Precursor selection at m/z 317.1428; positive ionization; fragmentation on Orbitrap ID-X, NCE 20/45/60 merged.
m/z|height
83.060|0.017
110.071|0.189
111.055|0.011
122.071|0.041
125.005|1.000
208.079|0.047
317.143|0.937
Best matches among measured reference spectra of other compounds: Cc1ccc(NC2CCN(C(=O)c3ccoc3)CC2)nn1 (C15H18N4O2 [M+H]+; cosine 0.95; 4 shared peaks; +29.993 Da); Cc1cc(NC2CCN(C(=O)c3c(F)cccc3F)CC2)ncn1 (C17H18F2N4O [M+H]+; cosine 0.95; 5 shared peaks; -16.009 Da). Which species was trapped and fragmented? [M+H]+. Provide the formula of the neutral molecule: C16H20N4OS. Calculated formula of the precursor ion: C16H21N4OS+. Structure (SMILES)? C1CC(Nc2cc(C)ncn2)CCN1C(=O)c1cc(C)cs1.
